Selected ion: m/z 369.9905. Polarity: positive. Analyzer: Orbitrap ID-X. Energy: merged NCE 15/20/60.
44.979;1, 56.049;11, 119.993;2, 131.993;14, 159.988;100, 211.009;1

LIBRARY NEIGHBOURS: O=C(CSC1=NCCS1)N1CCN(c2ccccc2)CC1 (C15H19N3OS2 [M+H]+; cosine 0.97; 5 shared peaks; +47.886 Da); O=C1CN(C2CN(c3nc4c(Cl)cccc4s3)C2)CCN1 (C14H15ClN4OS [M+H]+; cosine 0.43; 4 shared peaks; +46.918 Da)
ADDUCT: [M+H]+
NEUTRAL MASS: 368.9831
FORMULA: C14H12ClN3OS3
PRECURSOR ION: C14H13ClN3OS3+
FRAGMENTS: 159.988 C5H6NOS2+, 131.993 C4H6NS2+, 56.049 C3H6N+
RDBE: 10
GROUPS: amide; thioether; benzene ring; thiazole; aryl chloride
SMILES: O=C(CSC1=NCCS1)Nc1nc(-c2ccc(Cl)cc2)cs1
